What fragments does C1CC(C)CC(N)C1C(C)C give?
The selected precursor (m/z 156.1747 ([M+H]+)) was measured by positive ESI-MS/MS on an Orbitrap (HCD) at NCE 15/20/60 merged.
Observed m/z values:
strong (>30%): 55.054 83.085
medium (5-30%): 41.038 57.070 69.070 81.070 97.101 139.148 156.175
